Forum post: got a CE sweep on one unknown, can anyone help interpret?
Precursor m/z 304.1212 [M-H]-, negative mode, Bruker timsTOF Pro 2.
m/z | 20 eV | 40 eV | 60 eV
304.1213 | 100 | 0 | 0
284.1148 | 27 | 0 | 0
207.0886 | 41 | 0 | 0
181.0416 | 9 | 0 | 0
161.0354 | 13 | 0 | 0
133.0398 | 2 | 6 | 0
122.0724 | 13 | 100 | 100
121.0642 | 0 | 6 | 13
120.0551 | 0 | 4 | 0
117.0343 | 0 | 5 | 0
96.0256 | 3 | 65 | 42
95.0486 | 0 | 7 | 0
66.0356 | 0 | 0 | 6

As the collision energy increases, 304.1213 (C14H15FN5O2-) gives way to 122.0724 (C6H8N3-) as the dominant ion.
Fragment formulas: 284.1148 C14H14N5O2-; 207.0886 C9H11N4O2-; 161.0354 C8H5N2O2-; 122.0724 C6H8N3-; 96.0256 C5H3FN-. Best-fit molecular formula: C14H16FN5O2. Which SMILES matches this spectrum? Cc1n[nH]c(C2CCC(CNC(=O)c3ccncc3F)O2)n1. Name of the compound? 3-fluoro-N-{[(2R,5S)-5-(3-methyl-1H-1,2,4-triazol-5-yl)oxolan-2-yl]methyl}pyridine-4-carboxamide.
